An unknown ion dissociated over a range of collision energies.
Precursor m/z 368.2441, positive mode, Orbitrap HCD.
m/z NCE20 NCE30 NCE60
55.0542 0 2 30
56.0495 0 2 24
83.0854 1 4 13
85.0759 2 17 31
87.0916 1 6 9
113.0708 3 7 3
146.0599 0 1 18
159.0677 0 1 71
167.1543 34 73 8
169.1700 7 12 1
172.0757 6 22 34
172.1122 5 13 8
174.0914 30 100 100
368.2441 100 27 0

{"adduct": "[M+H]+", "formula": "C21H29N5O", "smiles": "CCc1ccc(-n2cc(C(=O)N3CCC(N4CCCCC4)CC3)nn2)cc1"}
